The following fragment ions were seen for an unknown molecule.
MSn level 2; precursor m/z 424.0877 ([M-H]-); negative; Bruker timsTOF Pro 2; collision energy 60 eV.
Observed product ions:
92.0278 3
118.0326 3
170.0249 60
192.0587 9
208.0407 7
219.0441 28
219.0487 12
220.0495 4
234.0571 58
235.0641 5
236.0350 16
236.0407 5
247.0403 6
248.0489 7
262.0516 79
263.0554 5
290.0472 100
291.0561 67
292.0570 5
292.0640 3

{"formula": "C22H19NO6S", "smiles": "COc1ccc(C2c3c(oc4ccccc4c3=O)C(=O)N2C2CCS(=O)(=O)C2)cc1", "name": "2-(1,1-dioxo-1lambda6-thiolan-3-yl)-1-(4-methoxyphenyl)-1H,2H,3H,9H-chromeno[2,3-c]pyrrole-3,9-dione"}
